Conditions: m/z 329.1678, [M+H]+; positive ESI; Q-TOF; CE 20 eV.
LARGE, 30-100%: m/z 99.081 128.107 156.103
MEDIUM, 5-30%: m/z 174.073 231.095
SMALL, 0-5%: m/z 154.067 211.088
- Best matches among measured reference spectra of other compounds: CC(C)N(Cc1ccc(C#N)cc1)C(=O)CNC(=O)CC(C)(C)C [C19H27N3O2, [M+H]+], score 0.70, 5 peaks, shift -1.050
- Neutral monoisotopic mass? 328.1598
- What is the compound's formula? C16H22F2N2O3
- What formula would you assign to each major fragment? 231.095 C10H13F2N2O2+; 174.073 C8H10F2NO+; 156.103 C8H14NO2+; 154.067 C8H9FNO+; 128.107 C7H14NO+; 99.081 C6H11O+
- Can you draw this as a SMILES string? Cc1cccc(OC(F)F)c1NC(=O)CNC(=O)CC(C)(C)C
